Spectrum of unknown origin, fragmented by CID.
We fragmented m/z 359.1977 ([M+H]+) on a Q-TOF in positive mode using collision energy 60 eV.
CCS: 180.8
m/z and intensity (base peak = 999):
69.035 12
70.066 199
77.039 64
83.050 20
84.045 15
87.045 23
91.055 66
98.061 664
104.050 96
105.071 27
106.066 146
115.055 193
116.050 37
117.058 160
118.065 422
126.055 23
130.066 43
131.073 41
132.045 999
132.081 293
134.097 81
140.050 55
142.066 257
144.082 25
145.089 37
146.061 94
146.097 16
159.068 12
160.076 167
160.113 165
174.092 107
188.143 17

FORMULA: C20H26N2O4
GROUPS: ester; amide; lactam; benzene ring
SMILES: CC(C)C(OC(=O)C1CCC(=O)NC1)C(=O)N1CCCc2ccccc21
